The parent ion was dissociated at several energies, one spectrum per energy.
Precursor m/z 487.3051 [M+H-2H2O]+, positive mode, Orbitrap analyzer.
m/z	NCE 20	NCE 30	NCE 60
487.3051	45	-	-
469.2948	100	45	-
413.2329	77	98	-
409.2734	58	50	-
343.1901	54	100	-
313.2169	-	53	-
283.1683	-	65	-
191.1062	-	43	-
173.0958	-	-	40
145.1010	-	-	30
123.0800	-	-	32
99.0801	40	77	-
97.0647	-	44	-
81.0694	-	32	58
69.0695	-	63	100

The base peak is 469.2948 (C29H41O5+) when the collision energy is low and 69.0695 (C5H9+) when it is high.
What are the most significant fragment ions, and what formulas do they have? 469.2948 C29H41O5+; 413.2329 C25H33O5+; 409.2734 C27H37O3+; 343.1901 C21H27O4+; 313.2169 C21H29O2+; 283.1683 C19H23O2+; 191.1062 C12H15O2+; 173.0958 C12H13O+
What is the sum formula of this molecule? C29H46O8
What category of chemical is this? Steroids and steroid derivatives
What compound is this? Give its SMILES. CC(=O)OC1CC2(C)C(CC1O)C(=O)C=C1C2CCC2(C)C(C(C)(O)C(O)CCC(C)(C)O)CCC12O
What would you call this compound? 2-O-Acetyl-20-hydroxyecdysone
